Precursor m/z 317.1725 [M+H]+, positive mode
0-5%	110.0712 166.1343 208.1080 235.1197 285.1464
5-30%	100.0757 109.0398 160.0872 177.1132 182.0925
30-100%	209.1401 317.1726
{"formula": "C15H20N6O2", "precursor_ion": "C15H21N6O2+", "name": "3-cyclopropyl-5-[(2S,4R)-4-methoxy-1-(2-methyl-1H-imidazole-4-carbonyl)pyrrolidin-2-yl]-1H-1,2,4-triazole", "smiles": "COC1CC(c2nc(C3CC3)n[nH]2)N(C(=O)c2c[nH]c(C)n2)C1", "instrument": "Bruker timsTOF Pro 2", "collision_energy": "20 eV", "ccs": "176.7"}
